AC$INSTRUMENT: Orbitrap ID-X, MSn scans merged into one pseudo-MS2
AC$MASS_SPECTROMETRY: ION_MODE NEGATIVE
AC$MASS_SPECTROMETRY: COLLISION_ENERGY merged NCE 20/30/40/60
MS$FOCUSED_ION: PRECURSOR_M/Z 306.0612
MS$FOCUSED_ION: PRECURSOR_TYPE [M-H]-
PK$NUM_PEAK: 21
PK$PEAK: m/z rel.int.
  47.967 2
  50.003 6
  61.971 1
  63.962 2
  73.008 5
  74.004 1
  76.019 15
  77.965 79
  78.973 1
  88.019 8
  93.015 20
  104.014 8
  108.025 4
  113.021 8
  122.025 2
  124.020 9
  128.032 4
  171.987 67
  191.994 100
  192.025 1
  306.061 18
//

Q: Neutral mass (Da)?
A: 307.0690
Q: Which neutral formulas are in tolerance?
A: C12H15F2NO4S (-1.7 ppm), C13H16F3NS2 (+2.8 ppm), C10H15ClFN5OS (+4.9 ppm); 27 CHNOPSFCl formulas within 5 ppm
Q: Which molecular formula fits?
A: C12H15F2NO4S
Q: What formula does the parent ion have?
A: C12H14F2NO4S-
Q: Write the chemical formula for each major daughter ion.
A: 191.994 C6H4F2NO2S-; 171.987 C6H3FNO2S-; 113.021 C6H3F2-; 93.015 C6H2F-; 77.965 NO2S-
Q: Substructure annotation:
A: carboxylic acid, sulfonamide, benzene ring, aryl fluoride
Q: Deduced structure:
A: c1(S(=O)(=O)NCC(C)(CC)C(=O)O)ccc(F)cc1F
